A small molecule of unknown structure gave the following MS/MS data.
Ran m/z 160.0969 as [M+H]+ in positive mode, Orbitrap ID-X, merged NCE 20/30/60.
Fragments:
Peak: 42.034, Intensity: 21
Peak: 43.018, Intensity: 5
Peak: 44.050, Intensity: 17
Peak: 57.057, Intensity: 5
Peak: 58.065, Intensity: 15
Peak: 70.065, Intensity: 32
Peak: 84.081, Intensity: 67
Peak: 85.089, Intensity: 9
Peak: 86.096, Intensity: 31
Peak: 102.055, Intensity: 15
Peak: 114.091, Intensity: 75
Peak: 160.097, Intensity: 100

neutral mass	159.0895
precursor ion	C7H14NO3+
fragments	114.091 C6H12NO+, 86.096 C5H12N+, 84.081 C5H10N+, 70.065 C4H8N+, 42.034 C2H4N+
neutral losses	CH2O2 (formic acid (or H2O + CO)) to 114.091
formula	C7H13NO3
rdbe	2
groups	carboxylic acid, tertiary amine, morpholine
smiles	C1C(C(=O)O)OC(C)CN1C
